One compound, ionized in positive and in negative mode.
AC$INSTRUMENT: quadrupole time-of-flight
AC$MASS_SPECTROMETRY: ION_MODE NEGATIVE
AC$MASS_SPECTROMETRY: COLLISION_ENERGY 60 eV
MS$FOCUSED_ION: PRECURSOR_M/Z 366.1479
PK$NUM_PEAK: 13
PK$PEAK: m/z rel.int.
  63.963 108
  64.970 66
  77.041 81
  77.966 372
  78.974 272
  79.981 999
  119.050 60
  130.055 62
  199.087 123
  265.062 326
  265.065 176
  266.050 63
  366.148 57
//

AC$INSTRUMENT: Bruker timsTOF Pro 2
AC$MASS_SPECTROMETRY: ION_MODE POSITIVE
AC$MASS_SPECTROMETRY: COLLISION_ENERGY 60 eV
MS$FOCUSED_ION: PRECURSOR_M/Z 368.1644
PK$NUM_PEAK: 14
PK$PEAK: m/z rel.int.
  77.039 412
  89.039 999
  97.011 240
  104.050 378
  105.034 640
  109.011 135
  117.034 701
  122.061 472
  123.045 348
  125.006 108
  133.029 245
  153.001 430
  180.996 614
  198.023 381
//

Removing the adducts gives 367.1552 from 366.1479 as [M-H]-, 367.1571 from 368.1644 as [M+H]+.
FORMULA	C17H25N3O4S
FRAGMENTS	from the [M+H]+ precursor, 180.996 C8H5O3S+; 122.061 C7H8NO+; 117.034 C8H5O+; 105.034 C7H5O+; 89.039 C7H5+
SMILES	Cc1c(C(=O)N2CCC(N3CCOCC3)C2C)cccc1S(N)(=O)=O
